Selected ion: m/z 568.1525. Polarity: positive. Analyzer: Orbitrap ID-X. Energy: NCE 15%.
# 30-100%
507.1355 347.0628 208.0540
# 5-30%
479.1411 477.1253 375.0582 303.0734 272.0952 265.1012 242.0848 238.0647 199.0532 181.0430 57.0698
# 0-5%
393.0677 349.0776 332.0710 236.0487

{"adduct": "[M+H]+", "formula": "C23H29N5O8S2", "fragments": "507.1355 C22H27N4O6S2+; 479.1411 C21H27N4O5S2+; 477.1253 C21H25N4O5S2+; 347.0628 C15H15N4O2S2+; 208.0540 C9H10N3OS+", "diagnostic_ions": "57.0698 = butyl cation", "smiles": "CCC=C(C(=O)NC1C(=O)N2C(C(=O)OCOC(=O)C(C)(C)C)=C(COC(N)=O)CSC12)c1csc(N)n1", "name": "Cefcapene pivoxil"}
